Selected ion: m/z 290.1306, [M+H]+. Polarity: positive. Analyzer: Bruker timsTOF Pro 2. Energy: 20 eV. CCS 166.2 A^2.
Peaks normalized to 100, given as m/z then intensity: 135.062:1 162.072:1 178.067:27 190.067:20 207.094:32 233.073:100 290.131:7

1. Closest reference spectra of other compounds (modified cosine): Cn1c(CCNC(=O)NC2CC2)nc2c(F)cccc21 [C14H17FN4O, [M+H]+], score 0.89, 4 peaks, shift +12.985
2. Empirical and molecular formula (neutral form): C15H16FN3O2
3. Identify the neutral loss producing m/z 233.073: C3H7N
4. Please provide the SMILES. O=C(NCCc1coc(-c2ccc(F)cc2)n1)NC1CC1
